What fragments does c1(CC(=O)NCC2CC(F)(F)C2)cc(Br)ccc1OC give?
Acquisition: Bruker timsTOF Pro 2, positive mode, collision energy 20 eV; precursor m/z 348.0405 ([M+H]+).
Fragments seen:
S (30-100%) | 122.0783 [C5H10F2N+] 198.9760 348.0410 [C14H17BrF2NO2+]
M (5-30%) | 102.0717 [C5H9FN+] 328.0350 [C14H16BrFNO2+]
W (0-5%) | 168.9659 226.9700 [C9H8BrO2+]
Ion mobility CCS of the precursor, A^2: 169.6
